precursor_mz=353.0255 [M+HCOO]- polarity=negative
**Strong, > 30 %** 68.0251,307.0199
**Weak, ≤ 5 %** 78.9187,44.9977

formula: C12H13BrN4O
fragments: 307.0199 C12H12BrN4O-; 78.9187 Br-; 68.0251 C2H2N3-
diagnostic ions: 78.9187 = bromide
smiles: c1(C(=O)NCC(C)n2cncn2)cccc(Br)c1
name: 3-Bromo-N-(2-[1,2,4]triazol-1-yl-propyl)-benzamide
instrument: Orbitrap ID-X, MSn scans merged into one pseudo-MS2
collision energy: merged NCE 15/20/40/60
